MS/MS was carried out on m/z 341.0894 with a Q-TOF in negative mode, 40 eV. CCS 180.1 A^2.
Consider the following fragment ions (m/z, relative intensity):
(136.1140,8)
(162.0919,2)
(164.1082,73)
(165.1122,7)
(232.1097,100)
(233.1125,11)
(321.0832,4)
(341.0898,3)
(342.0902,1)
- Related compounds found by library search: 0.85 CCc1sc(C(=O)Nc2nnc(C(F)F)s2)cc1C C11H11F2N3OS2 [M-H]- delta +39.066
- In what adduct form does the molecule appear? [M-H]-
- Molecule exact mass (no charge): 342.0962
- Possible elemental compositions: C14H16F2N4O2S (+1.4 ppm), C17H10N8O (-3.2 ppm), C16H14F4N2O2 (-7.2 ppm); 93 CHNOPSFCl formulas within 10 ppm
- State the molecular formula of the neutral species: C14H16F2N4O2S
- Formula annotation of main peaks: 321.0832 C14H14FN4O2S-, 164.1082 C10H14NO-
- Which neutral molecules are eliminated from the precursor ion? FH (hydrogen fluoride) to 321.0832
- Inferred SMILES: FC(F)c1nnc(NC(=O)N2CCC(C)CC2c2ccco2)s1
